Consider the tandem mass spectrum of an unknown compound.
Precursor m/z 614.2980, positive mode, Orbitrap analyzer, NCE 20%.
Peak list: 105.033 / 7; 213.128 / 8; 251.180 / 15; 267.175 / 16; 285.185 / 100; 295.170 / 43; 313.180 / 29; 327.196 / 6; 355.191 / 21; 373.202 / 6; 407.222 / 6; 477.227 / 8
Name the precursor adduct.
[M+NH4]+
Molecular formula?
C33H40O10
Which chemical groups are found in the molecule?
ester, ketone, benzene ring
Proposed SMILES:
CC(=O)OC1C(C)=CC(=O)C(OC(C)=O)C(C)(C)C=CC(C)C(=O)C2(OC(C)=O)CC(C)C(OC(=O)c3ccccc3)C12
